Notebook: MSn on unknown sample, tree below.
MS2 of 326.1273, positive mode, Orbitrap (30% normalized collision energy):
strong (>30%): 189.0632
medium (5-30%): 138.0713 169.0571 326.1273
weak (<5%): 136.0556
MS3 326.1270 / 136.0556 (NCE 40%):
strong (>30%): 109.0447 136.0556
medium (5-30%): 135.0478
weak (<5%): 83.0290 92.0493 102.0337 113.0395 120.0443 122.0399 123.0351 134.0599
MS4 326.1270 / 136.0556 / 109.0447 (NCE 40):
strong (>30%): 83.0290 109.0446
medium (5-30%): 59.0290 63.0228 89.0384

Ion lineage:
C16H16F4N3+, minus C8H9F3N2 gives C8H7FN+, minus CHN gives C7H6F+
{"adduct": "[M+H]+", "formula": "C16H15F4N3", "smiles": "Fc1ccc(N2CCN(c3ncccc3C(F)(F)F)CC2)cc1"}
